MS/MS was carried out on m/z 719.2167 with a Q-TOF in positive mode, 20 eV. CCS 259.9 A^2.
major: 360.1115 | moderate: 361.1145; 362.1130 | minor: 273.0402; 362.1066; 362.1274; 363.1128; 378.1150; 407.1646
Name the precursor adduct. [2M+H]+
Exact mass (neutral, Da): 359.1037
Which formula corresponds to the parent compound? C18H18ClN3O3
What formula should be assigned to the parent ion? C36H37Cl2N6O6+
Determine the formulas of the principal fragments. 360.1115 C18H19ClN3O3+
